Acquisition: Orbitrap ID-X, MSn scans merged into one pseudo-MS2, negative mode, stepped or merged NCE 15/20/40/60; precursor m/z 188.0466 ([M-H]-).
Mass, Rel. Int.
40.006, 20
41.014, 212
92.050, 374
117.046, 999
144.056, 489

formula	C9H7N3O2
smiles	O=C(O)c1cnn(-c2ccccc2)n1
